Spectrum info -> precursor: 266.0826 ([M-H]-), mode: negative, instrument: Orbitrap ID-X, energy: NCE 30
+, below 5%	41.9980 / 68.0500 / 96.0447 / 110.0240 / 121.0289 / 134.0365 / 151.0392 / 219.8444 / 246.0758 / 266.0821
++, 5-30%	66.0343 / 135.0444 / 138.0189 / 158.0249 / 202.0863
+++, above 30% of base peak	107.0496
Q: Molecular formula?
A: C13H14FNO4
Q: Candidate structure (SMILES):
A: O=C(O)C1CC(F)CN1C(=O)OCc1ccccc1
